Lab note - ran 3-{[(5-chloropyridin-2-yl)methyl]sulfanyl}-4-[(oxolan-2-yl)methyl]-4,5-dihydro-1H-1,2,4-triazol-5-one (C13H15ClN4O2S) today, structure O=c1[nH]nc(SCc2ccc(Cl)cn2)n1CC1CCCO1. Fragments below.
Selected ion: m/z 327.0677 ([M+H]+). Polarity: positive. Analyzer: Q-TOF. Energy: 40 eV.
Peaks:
peakList = [(127.019,100),(126.011,45),(157.984,20),(92.050,6),(67.055,5),(243.010,5),(85.065,4),(90.034,4),(209.024,4)]
Ion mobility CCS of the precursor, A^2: 168.2
